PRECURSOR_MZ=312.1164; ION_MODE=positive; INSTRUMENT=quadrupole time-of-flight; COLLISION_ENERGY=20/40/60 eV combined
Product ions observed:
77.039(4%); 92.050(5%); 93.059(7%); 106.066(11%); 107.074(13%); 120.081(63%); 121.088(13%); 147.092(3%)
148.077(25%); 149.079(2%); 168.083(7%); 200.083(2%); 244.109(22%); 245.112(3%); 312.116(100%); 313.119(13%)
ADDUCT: [M+H]+
FORMULA: C14H15F2N3O3
SMILES: Cc1cncc(CCC(=O)Nc2c(OC(F)F)noc2C)c1
